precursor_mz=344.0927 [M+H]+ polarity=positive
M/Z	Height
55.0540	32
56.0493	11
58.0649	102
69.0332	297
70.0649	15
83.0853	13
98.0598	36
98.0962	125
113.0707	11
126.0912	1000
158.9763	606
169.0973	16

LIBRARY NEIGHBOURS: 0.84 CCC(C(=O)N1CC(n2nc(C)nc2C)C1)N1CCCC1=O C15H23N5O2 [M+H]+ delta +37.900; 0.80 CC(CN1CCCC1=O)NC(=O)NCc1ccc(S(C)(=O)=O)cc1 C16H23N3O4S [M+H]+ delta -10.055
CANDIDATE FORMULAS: C15H19Cl2N3O2 (0.0 ppm), C12H22ClNO6S (-0.6 ppm), C14H13N7O2S (+0.8 ppm), C11H11F6N5O (-4.0 ppm); 44 CHNOPSFCl formulas within 5 ppm
FORMULA: C15H19Cl2N3O2
GROUPS: lactam, urea, benzene ring, aryl chloride
SMILES: CC(CN1CCCC1=O)NC(=O)NCc1cccc(Cl)c1Cl
INSTRUMENT: Orbitrap ID-X
COLLISION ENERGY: NCE 60
